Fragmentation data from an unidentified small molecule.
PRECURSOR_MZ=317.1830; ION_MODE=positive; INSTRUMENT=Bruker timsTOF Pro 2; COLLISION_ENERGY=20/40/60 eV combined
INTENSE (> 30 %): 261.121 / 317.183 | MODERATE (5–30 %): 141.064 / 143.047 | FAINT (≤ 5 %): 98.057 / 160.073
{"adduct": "[M+Na]+", "fragments": "261.121 C12H18N2NaO3+; 160.073 C8H11NNaO+; 143.047 C8H8NaO+; 141.064 C4H10N2NaO2+", "neutral_losses": "C4H8 (butene) to 261.121", "formula": "C16H26N2O3", "groups": "alcohol, urea, benzene ring", "smiles": "c1(CNC(=O)NCCCO)ccc(C)cc1OC(C)(C)C"}
